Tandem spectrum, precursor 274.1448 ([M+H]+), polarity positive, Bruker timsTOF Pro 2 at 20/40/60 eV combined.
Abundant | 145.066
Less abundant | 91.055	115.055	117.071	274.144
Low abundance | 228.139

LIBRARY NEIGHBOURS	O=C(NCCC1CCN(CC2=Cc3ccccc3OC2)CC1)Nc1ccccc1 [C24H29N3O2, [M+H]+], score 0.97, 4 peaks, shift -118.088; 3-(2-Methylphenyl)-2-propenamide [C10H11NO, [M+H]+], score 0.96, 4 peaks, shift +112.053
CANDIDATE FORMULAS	C16H19NO3 (+3.8 ppm), C14H21F2NS (+4.6 ppm), C14H16FN5 (-5.3 ppm), C13H23NO3S (-8.6 ppm); 15 CHNOPSFCl formulas within 10 ppm
FORMULA	C16H19NO3
FRAGMENTS	145.066 C10H9O+; 117.071 C9H9+; 115.055 C9H7+
DIAGNOSTIC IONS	91.055 = benzyl/tropylium
GROUPS	carboxylic acid; amide; benzene ring; pyrrolidine
SMILES	CC1(C(=O)O)CCN(C(=O)c2ccc3c(c2)CCC3)C1
